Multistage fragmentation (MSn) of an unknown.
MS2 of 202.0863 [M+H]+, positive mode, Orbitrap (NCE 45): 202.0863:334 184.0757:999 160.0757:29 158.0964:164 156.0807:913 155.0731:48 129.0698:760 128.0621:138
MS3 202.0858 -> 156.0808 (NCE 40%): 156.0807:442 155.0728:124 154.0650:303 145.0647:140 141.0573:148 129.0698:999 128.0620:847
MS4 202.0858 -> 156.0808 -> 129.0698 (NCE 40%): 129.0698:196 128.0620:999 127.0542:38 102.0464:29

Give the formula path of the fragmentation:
C12H12NO2+ -(CH2O2)-> C11H10N+ -(CHN)-> C10H9+
FORMULA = C12H11NO2
SMILES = Cc1nc2ccccc2c(C)c1C(=O)O
